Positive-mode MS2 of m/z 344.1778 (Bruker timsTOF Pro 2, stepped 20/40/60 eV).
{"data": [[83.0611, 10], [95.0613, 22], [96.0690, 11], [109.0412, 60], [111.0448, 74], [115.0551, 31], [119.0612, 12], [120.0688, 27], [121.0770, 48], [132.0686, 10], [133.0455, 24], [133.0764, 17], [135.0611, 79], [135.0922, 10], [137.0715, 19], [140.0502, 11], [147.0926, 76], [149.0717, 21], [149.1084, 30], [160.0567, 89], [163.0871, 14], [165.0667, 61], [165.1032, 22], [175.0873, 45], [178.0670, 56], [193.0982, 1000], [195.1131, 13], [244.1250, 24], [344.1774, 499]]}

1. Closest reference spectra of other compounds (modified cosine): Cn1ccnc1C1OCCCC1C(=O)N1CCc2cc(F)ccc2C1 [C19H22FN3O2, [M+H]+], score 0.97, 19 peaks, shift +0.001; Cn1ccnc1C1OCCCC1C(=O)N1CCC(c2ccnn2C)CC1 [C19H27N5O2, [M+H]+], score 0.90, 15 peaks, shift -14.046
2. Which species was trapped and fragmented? [M+H]+
3. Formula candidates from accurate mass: C13H28Cl2FN5 (-0.2 ppm), C19H22FN3O2 (+2.7 ppm), C16H26ClF4N (+4.5 ppm); 44 CHNOPSFCl formulas within 10 ppm
4. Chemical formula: C19H22FN3O2
5. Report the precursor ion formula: C19H23FN3O2+
6. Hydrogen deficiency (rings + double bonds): 10
7. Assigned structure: C1COC(c2nccn2C)C(C(=O)N2CCc3c(F)cccc3C2)C1
